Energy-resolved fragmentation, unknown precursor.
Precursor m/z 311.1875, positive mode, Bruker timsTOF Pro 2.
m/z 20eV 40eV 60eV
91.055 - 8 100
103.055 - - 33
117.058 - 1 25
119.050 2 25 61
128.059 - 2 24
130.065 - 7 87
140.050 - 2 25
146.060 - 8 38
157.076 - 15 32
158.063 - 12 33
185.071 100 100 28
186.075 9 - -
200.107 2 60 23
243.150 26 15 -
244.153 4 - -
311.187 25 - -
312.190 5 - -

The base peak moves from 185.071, C11H9N2O+, at the lowest energy to 91.055, C7H7+, at the highest.
adduct	[M+H]+
fragments	243.150 C15H19N2O+, 200.107 C13H14NO+, 185.071 C11H9N2O+, 158.063 C10H8NO+, 157.076 C10H9N2+, 146.060 C9H8NO+, 140.050 C10H6N+, 130.065 C9H8N+
formula	C18H22N4O
smiles	CN1CC2(CCN(C(=O)c3ccccc3Cn3cccn3)C2)C1
